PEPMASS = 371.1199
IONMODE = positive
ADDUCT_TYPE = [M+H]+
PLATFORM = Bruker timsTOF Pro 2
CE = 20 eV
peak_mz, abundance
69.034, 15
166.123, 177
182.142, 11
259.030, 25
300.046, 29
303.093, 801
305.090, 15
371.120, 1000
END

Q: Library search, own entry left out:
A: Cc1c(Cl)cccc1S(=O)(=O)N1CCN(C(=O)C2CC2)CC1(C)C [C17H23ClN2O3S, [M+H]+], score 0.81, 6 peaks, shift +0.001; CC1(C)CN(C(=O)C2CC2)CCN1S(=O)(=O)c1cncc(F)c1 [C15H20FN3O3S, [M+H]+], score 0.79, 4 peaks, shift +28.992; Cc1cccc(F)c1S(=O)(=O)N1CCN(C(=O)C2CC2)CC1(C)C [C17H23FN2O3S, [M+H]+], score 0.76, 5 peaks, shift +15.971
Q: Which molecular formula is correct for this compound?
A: C17H23ClN2O3S
Q: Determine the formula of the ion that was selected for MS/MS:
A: C17H24ClN2O3S+
Q: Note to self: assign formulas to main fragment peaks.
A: 303.093 C13H20ClN2O2S+; 166.123 C10H16NO+
Q: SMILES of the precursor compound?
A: Cc1cccc(Cl)c1S(=O)(=O)N1CCN(C(=O)C2CC2)CC1(C)C
